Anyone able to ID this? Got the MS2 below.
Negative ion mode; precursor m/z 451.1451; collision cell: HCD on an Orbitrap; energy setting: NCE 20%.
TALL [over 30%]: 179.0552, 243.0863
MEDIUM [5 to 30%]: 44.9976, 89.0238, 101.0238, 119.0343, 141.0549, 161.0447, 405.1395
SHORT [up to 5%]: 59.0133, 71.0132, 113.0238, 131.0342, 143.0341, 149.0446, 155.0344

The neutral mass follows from [M+HCOO]- as 451.1451 - 44.9982 = 406.1469 Da.
We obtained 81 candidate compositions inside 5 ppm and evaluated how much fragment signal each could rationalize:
C16H21F3N4O5 +1.2 ppm, 95%
C17H26O11 -1.5 ppm, 95%
C13H22F4N4O6 -1.6 ppm, 95%
C14H18N10O5 +1.8 ppm, 95%
Parsimony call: C17H26O11 (-1.5 ppm, RDBE 5) beats C14H18N10O5, which covers the fragments equally but needs more heteroatom kinds.
With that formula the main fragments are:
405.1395 C17H25O11-, loss of formic acid from the adduct (CH2O2)
243.0863 C11H15O6-, loss of C7H12O7
179.0552 C6H11O6-, loss of C12H16O7
89.0238 C3H5O3-, loss of C15H22O10
44.9976 CHO2-, loss of C17H26O11
Possible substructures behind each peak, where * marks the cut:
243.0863 *OC1OC=C(C(=O)OC)C2CC(O)OC(C)C12
179.0552 *OC1OC(CO)C(O)C(O)C1O
The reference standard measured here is Morroniside, C17H26O11, COC(=O)C1=COC(OC2OC(CO)C(O)C(O)C2O)C2C(C)OC(O)CC12.
